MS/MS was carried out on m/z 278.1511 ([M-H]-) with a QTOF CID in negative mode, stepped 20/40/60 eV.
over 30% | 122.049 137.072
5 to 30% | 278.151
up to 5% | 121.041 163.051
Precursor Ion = C14H20N3O3-
Fragments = 137.072 C7H9N2O-; 122.049 C6H6N2O-
Formula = C14H21N3O3
Rdbe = 6
Smiles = Cc1cc(=O)n(C)cc1NC(=O)NC(C)C1CCCO1
